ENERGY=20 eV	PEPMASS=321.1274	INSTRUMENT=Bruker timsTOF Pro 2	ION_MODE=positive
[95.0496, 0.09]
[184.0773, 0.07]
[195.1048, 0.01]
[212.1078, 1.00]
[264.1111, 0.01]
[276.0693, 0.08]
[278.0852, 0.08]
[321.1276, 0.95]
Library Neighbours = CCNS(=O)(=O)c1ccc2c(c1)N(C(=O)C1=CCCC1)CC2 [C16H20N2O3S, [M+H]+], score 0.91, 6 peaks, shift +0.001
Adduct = [M+H]+
Candidate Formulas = C16H20N2O3S (+2.1 ppm), C13H19ClF2N4O (-4.4 ppm), C8H16F4N6O3 (-5.9 ppm), C9H21FN2O9 (-9.3 ppm), C11H24ClF2N2O2P (-9.6 ppm); 55 CHNOPSFCl formulas within 10 ppm
Formula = C16H20N2O3S
Fragments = 278.0852 C14H16NO3S+, 276.0693 C14H14NO3S+, 212.1078 C14H14NO+, 184.0773 C12H10NO+, 95.0496 C6H7O+
Smiles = CN(C)S(=O)(=O)c1ccc2c(c1)N(C(=O)C1=CCCC1)CC2
